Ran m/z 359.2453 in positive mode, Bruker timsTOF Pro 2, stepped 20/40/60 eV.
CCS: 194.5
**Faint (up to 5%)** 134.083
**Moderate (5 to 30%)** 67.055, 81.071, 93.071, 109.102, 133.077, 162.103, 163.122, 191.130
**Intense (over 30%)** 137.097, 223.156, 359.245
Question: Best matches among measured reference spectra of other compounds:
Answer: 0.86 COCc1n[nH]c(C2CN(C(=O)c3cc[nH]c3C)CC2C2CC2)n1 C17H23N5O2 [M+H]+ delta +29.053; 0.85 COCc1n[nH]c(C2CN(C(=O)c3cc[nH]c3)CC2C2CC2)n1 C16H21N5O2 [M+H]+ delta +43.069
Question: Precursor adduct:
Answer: [M+H]+
Question: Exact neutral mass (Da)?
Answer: 358.2369
Question: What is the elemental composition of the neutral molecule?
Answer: C20H30N4O2
Question: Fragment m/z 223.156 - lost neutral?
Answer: C9H12O
Question: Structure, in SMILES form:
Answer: COCc1n[nH]c(C2CN(C(=O)C=C3CCC(C)CC3)CC2C2CC2)n1
